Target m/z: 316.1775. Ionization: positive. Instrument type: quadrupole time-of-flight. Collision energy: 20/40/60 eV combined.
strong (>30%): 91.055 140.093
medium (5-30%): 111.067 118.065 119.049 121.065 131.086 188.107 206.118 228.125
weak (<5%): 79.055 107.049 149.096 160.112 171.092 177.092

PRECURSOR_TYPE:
[M+H]+
Molecular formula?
C16H21N5O2
Identify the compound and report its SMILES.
CC(C)(C(=O)O)C(NCc1nnnn1C1CC1)c1ccccc1
